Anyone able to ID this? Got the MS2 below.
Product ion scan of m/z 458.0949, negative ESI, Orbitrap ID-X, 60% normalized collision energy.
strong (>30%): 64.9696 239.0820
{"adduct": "[M+Cl]-", "fragments": "239.0820 C14H11N2O2-, 64.9696 HO2S-", "formula": "C22H21N3O4S", "rdbe": "14", "groups": "lactam, sulfonamide, benzene ring, pyridine", "smiles": "CCN1C(=O)c2cc(S(=O)(=O)NCc3cccc(C)c3)ccc2Oc2cccnc21", "name": "11-ethyl-N-(3-methylbenzyl)-10-oxo-10,11-dihydropyrido[3,2-b][1,4]benzoxazepine-8-sulfonamide"}
